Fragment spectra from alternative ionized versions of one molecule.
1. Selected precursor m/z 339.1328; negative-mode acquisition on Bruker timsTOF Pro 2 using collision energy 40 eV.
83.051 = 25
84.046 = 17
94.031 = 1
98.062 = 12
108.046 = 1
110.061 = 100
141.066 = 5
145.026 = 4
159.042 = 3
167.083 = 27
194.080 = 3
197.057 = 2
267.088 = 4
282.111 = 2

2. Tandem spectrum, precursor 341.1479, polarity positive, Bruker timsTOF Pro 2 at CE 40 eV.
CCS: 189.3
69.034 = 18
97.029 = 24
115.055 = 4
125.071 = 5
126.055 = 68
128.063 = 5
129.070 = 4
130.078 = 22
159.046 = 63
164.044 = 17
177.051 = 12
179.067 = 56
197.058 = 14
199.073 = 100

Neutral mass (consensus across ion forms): 340.1401 from 339.1328 as [M-H]-, 340.1406 from 341.1479 as [M+H]+
Formula: C17H19F3N2O2
Fragments: from the [M-H]- precursor, 167.083 C8H11N2O2-; 110.061 C6H8NO-; 98.062 C5H8NO-; 84.046 C4H6NO-; 83.051 C5H7O-
Smiles: CNC(=O)C1(C(=O)NC2CC(c3ccc(C(F)(F)F)cc3)C2)CC1
Name: N'1-methyl-N1-[(1r,3r)-3-[4-(trifluoromethyl)phenyl]cyclobutyl]cyclopropane-1,1-dicarboxamide
